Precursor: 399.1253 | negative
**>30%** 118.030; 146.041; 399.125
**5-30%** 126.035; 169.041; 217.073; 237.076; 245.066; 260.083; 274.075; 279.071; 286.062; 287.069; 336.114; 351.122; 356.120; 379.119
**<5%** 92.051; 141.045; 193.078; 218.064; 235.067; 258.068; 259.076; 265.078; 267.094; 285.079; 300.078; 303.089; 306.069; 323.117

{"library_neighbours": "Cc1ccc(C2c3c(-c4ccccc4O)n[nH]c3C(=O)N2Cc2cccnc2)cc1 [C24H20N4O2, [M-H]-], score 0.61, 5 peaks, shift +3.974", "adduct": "[M-H]-", "candidate_formulas": "C23H17FN4O2 (-2.4 ppm), C19H21N4O4P (+6.3 ppm), C15H30ClN2O4PS (-6.7 ppm); 161 CHNOPSFCl formulas within 10 ppm", "formula": "C23H17FN4O2", "neutral_losses": "FH (hydrogen fluoride) to 379.119", "smiles": "O=C1c2[nH]nc(-c3ccccc3O)c2C(c2ccccc2F)N1Cc1ccncc1", "instrument": "Bruker timsTOF Pro 2", "collision_energy": "40 eV", "ccs": "192.2"}
